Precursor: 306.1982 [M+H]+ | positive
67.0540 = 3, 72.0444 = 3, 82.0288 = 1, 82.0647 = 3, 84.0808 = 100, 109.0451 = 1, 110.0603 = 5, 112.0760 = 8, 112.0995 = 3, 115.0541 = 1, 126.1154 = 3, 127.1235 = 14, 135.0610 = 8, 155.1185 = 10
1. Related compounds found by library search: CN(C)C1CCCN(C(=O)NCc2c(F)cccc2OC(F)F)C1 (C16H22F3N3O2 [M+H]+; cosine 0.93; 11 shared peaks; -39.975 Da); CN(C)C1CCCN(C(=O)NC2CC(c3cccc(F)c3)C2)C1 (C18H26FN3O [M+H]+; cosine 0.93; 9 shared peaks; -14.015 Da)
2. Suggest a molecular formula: C17H24FN3O
3. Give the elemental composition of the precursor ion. C17H25FN3O+
4. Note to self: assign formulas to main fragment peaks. 155.1185 C8H15N2O+; 127.1235 C7H15N2+; 84.0808 C5H10N+
5. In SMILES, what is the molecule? C1C(NC(=O)N2CCCC(N(C)C)C2)C1c1ccc(F)cc1
6. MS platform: Bruker timsTOF Pro 2
7. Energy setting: 40 eV
8. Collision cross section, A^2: 176.6
